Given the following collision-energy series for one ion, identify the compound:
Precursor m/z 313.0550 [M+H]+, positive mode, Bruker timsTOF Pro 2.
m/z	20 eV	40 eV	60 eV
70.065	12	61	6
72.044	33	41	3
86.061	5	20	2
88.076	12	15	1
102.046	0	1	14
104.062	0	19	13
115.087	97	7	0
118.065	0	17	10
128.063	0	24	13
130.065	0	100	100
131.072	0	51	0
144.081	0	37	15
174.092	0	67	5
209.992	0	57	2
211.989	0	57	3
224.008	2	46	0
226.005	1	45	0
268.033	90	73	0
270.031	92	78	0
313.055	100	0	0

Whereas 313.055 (C13H18BrN2O2+) is the most intense fragment under gentle conditions, 130.065 (C9H8N+) prevails under harsh ones.
1. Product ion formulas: 268.033 C12H15BrNO+, 224.008 C10H11BrN+, 209.992 C9H9BrN+, 174.092 C11H12NO+, 144.081 C10H10N+, 131.072 C9H9N+, 130.065 C9H8N+, 128.063 C10H8+
2. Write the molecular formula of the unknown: C13H17BrN2O2
3. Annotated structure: CC(C(N)=O)N1CCOC(c2ccccc2Br)C1
